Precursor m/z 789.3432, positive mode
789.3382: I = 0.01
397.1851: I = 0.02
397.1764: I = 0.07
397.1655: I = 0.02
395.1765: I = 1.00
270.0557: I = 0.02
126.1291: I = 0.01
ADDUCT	[2M+H]+
FORMULA	C18H26N4O4S
RDBE	8
SMILES	CS(=O)(=O)N1CCc2c(ncn(CC(=O)N(C3CCCC3)C3CC3)c2=O)C1
INSTRUMENT	Bruker timsTOF Pro 2
COLLISION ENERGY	20 eV
CCS	271.4
